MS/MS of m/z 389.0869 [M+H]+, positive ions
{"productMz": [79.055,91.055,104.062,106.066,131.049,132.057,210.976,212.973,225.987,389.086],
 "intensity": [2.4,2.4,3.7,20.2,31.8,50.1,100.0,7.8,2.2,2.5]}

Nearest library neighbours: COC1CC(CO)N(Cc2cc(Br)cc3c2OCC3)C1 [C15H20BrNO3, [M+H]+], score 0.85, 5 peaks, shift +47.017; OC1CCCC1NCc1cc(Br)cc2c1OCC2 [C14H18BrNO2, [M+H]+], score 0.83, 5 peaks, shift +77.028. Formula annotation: C19H21BrN2O2. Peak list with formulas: 210.976 C9H8BrO+; 132.057 C9H8O+; 131.049 C9H7O+; 106.066 C7H8N+; 104.062 C8H8+. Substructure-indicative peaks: 91.055 = benzyl/tropylium. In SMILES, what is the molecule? CC(C(=O)NC1CCOc2ccc(Br)cc21)C(N)c1ccccc1. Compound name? 3-amino-N-(6-bromo-3,4-dihydro-2H-1-benzopyran-4-yl)-2-methyl-3-phenylpropanamide. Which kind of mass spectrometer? Bruker timsTOF Pro 2. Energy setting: 20/40/60 eV combined. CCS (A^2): 186.3.
